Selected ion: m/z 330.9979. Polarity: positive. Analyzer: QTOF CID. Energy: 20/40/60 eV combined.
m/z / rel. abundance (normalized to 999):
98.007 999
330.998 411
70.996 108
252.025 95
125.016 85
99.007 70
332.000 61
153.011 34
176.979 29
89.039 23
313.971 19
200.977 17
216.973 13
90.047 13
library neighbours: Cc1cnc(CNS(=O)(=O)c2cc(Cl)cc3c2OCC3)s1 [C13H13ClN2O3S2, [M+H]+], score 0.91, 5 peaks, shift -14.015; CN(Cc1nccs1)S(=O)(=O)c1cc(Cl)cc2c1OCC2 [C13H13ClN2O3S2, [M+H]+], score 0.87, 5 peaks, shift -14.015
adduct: [M+H]+
formula: C12H11ClN2O3S2
fragments: 98.007 C4H4NS+
smiles: O=S(=O)(NCc1cscn1)c1cc(Cl)cc2c1OCC2
